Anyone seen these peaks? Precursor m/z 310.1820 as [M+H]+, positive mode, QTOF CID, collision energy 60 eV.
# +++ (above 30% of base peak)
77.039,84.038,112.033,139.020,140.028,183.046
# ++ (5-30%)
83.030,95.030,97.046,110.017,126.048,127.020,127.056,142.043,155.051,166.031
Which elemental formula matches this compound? C17H24FNO3
Which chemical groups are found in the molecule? amide; methoxy; benzene ring; aryl fluoride
Output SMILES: COc1cc(F)c(C(=O)N(CC2CC2C)C(C)C)cc1OC
